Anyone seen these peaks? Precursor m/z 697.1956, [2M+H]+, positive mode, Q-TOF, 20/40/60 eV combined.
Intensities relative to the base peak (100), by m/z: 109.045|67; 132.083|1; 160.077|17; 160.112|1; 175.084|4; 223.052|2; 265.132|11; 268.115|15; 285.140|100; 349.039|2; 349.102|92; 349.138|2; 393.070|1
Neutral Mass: 348.0944
Formula: C17H17FN2O3S
Fragments: 109.045 C7H6F+
Diagnostic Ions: 109.045 = fluorobenzyl
Rdbe: 10
Name: 1-(4-fluorophenyl)-N-[2-(2-oxo-2,3-dihydro-1H-indol-1-yl)ethyl]methanesulfonamide
Smiles: O=C1Cc2ccccc2N1CCNS(=O)(=O)Cc1ccc(F)cc1
